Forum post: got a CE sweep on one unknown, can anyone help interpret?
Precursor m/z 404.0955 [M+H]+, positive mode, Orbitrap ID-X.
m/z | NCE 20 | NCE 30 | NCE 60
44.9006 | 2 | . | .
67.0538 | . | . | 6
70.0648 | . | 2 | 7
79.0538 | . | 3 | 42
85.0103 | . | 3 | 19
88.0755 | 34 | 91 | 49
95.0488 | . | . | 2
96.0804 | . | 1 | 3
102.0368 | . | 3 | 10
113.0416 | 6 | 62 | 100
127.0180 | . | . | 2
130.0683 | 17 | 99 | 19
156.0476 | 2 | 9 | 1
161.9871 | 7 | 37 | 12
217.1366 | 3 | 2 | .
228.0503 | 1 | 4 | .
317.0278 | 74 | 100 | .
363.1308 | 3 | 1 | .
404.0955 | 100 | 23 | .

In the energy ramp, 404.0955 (C17H24Cl2N3O2S+) starts as the base peak and 113.0416 (C6H9S+) ends as it.
formula: C17H23Cl2N3O2S
smiles: O=C(NCC1(N2CCOCC2)CCSCC1)Nc1ccc(Cl)c(Cl)c1
